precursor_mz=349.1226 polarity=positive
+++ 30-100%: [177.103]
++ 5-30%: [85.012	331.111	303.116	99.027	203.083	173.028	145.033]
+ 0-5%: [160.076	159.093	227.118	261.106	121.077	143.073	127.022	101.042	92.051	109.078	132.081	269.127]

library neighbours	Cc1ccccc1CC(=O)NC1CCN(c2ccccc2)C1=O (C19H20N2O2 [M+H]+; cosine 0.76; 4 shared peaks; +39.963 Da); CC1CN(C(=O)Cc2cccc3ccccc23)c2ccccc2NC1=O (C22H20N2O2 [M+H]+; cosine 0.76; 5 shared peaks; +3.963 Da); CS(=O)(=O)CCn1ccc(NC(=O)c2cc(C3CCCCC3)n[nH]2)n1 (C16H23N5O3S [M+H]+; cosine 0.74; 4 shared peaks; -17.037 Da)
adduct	[M+H]+
candidate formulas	C17H20N2O4S (+2.7 ppm), C12H26FO6PS (-5.3 ppm), C10H14F6N6O (+5.7 ppm); 95 CHNOPSFCl formulas within 10 ppm
formula	C17H20N2O4S
fragments	331.111 C17H19N2O3S+; 303.116 C16H19N2O2S+; 177.103 C10H13N2O+; 99.027 C5H7S+; 85.012 C4H5S+
neutral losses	H2O (water) to 331.111, CH2O2 (formic acid (or H2O + CO)) to 303.116
smiles	C(=O)(CC1(C(=O)O)CCSC1)Nc1cccc(N2CCCC2=O)c1
instrument	Bruker timsTOF Pro 2
collision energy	stepped 20/40/60 eV
ccs	178.9
